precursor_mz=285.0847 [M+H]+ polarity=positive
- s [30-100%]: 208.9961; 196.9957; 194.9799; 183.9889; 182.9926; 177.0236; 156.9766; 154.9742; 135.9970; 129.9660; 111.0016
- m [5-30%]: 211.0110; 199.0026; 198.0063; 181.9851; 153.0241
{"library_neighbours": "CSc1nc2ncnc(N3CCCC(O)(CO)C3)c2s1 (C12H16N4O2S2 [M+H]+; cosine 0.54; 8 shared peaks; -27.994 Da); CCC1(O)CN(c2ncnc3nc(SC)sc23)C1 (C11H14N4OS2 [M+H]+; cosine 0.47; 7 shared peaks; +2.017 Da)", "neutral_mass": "284.0766", "formula": "C11H16N4OS2", "fragments": "208.9961 C7H5N4S2+, 196.9957 C6H5N4S2+, 194.9799 C6H3N4S2+", "smiles": "CCCN(CCO)c1ncnc2nc(SC)sc12", "instrument": "Bruker timsTOF Pro 2", "collision_energy": "60 eV", "ccs": "161.5"}
